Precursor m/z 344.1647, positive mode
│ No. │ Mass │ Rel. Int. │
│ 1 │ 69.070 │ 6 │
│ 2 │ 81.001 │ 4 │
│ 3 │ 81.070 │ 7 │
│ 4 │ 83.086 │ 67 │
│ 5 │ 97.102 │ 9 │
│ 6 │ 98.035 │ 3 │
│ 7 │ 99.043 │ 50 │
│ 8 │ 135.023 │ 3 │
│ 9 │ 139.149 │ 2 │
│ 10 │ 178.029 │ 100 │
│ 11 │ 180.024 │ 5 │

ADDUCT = [M+H]+
NEUTRAL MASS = 343.1566
FORMULA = C15H25N3O4S
GROUPS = amide, sulfone
SMILES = CS(=O)(=O)Cc1noc(NC(=O)C2CCC(C(C)(C)C)CC2)n1
INSTRUMENT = Bruker timsTOF Pro 2
COLLISION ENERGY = 40 eV
CCS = 189.8
